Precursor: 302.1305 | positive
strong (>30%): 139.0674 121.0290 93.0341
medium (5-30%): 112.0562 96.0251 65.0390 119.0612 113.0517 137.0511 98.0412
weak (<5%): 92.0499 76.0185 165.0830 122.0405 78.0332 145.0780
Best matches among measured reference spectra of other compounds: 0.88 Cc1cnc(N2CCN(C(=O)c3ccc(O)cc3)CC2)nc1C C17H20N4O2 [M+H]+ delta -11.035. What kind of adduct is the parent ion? [M+H]+. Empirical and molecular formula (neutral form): C16H16FN3O2. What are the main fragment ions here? 139.0674 C7H8FN2+; 137.0511 C7H6FN2+; 121.0290 C7H5O2+; 113.0517 C5H6FN2+; 98.0412 C5H5FN+; 96.0251 C5H3FN+; 92.0499 C6H6N+; 65.0390 C5H5+. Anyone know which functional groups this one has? amide; phenol; benzene ring; pyridine; piperazine; aryl fluoride. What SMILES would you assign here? O=C(c1ccccc1O)N1CCN(c2ncccc2F)CC1. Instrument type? Bruker timsTOF Pro 2. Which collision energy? 60 eV. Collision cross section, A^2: 160.6.
